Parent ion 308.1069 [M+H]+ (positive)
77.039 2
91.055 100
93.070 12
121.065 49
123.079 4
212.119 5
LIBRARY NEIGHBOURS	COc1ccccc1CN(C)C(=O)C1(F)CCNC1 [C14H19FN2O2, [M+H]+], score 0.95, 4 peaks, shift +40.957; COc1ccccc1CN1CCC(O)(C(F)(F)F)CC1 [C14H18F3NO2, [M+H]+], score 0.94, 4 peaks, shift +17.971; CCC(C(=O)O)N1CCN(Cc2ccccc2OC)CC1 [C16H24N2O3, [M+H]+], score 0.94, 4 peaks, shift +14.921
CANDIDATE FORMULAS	C10H20ClF2NO5 (-0.6 ppm), C14H17N3O3S (+1.8 ppm), C17H13F4N (+3.9 ppm); 46 CHNOPSFCl formulas within 10 ppm
FORMULA	C14H17N3O3S
FRAGMENTS	123.079 C8H11O+, 121.065 C8H9O+, 93.070 C7H9+, 91.055 C7H7+
SMILES	c1(CS(=O)(=O)Cc2ccccc2OC)nc(C2CC2)n[nH]1
NAME	3-cyclopropyl-5-{[(2-methoxyphenyl)methanesulfonyl]methyl}-1H-1,2,4-triazole
INSTRUMENT	Bruker timsTOF Pro 2
COLLISION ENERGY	40 eV
CCS	167.0
